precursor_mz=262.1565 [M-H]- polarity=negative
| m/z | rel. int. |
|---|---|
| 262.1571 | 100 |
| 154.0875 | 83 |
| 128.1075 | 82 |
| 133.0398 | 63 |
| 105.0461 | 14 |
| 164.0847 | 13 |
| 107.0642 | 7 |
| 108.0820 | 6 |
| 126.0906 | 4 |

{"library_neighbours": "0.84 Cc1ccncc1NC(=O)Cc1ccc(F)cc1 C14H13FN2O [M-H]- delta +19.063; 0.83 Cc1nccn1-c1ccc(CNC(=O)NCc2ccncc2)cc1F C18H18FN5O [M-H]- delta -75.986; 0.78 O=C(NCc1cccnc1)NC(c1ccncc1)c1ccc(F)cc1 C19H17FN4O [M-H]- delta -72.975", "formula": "C14H21N3O2", "fragments": "154.0875 C8H12NO2-; 133.0398 C7H5N2O-; 128.1075 C7H14NO-", "smiles": "O=C(NCc1ccncc1)NCC1(O)CCCCC1", "instrument": "Bruker timsTOF Pro 2", "collision_energy": "20 eV", "ccs": "167.2"}
